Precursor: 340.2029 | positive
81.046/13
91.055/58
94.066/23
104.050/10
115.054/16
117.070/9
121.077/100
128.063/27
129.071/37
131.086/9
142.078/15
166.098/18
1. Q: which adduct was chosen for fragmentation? [M+H]+
2. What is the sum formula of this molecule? C20H25N3O2
3. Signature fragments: 91.055 = benzyl/tropylium
4. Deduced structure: c1(C(CC2CCOC2)NC(=O)C2CCn3cncc3C2)ccccc1
5. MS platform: Bruker timsTOF Pro 2
6. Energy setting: 60 eV
7. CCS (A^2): 187.4
